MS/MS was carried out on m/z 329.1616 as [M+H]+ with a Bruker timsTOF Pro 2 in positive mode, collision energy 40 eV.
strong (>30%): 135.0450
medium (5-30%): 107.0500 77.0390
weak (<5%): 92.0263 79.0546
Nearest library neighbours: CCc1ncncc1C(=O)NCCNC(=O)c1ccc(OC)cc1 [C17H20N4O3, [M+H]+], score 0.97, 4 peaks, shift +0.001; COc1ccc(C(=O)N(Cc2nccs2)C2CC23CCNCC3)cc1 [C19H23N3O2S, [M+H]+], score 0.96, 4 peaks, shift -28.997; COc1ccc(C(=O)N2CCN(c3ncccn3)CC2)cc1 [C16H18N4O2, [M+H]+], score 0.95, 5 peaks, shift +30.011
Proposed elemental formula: C17H20N4O3
Loss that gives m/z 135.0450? C9H14N4O
Contained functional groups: amide; methoxy; benzene ring; piperazine; pyrimidine
Structure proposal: c1cc(OC)nc(N2CCN(C(=O)c3ccc(OC)cc3)CC2)n1
Proposed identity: 4-methoxy-2-[4-(4-methoxybenzoyl)piperazin-1-yl]pyrimidine
